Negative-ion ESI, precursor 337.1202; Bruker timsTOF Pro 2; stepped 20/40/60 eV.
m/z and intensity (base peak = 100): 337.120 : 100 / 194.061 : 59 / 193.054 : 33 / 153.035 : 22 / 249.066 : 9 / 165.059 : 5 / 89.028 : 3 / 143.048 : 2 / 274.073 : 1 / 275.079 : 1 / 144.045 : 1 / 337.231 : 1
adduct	[M-H]-
formula	C19H18N2O4
rdbe	12
smiles	O=C(NCC1COCCO1)c1ccc2noc(-c3ccccc3)c2c1
name	N-[(1,4-dioxan-2-yl)methyl]-3-phenyl-2,1-benzoxazole-5-carboxamide
